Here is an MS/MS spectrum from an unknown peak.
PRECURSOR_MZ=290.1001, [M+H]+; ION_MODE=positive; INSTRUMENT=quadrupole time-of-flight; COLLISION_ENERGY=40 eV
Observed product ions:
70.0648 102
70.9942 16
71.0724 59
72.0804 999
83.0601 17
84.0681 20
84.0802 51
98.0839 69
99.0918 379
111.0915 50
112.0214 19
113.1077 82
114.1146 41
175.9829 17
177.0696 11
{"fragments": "99.0918 C5H11N2+; 72.0804 C4H10N+; 70.0648 C4H8N+", "formula": "C11H19N3O2S2", "groups": "tertiary amine, sulfonamide, piperazine, thiazole", "smiles": "CCN1CCN(S(=O)(=O)c2sc(C)nc2C)CC1"}
